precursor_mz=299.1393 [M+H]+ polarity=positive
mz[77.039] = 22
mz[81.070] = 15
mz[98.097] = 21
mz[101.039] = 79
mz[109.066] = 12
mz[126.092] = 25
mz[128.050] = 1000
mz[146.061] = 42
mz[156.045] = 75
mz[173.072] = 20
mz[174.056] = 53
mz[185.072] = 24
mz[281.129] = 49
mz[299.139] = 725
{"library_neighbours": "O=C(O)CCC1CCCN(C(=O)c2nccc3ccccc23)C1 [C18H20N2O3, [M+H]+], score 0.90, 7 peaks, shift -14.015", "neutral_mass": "298.1317", "formula": "C17H18N2O3", "diagnostic_ions": "77.039 = phenyl", "smiles": "CC1CCC(C(=O)O)CN1C(=O)c1ccc2ccccc2n1", "instrument": "Bruker timsTOF Pro 2", "collision_energy": "stepped 20/40/60 eV", "ccs": "164.9"}
